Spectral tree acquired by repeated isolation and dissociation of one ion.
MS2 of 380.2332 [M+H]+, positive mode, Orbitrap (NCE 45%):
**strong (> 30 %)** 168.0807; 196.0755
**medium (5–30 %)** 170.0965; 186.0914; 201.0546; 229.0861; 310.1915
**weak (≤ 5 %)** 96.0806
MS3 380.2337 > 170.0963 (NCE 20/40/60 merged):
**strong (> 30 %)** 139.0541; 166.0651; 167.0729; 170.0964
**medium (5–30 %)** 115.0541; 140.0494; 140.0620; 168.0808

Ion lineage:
C23H30N3O2+ -(C11H18N2O2)-> C12H12N+
Best-fit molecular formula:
C23H29N3O2
Annotation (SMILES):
C1CCc2c1nc1ccccc1c2C(=O)N1CCCC(CNC(=O)C(C)C)C1
